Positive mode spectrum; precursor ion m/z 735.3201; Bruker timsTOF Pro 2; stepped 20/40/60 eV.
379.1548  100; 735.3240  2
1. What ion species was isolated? [2M+Na]+
2. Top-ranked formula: C19H21FN4O2
3. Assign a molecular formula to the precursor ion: C38H42F2N8NaO4+
